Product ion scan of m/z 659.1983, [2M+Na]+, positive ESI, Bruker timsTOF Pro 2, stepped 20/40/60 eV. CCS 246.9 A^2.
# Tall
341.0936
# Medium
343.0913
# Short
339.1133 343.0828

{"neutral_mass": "318.1038", "formula": "C16H18N2O3S", "precursor_ion": "C32H36N4NaO6S2+"}
